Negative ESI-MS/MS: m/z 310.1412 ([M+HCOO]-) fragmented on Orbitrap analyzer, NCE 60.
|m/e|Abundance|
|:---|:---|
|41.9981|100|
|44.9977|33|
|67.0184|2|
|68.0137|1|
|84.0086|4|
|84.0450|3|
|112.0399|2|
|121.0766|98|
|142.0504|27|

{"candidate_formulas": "C13H19N3O3 (+1.3 ppm), C11H21F2N3S (+2.2 ppm), C10H20FN3O4 (-3.0 ppm), C8H20ClN7O (+4.6 ppm); 5 CHNOPSFCl formulas within 5 ppm", "formula": "C13H19N3O3", "fragments": "142.0504 C6H8NO3-; 121.0766 C7H9N2-; 84.0086 C3H2NO2-; 41.9981 CNO-", "diagnostic_ions": "41.9981 = cyanate", "smiles": "Cc1ccc(NC(=O)NC2(CO)CCOC2)c(C)n1"}
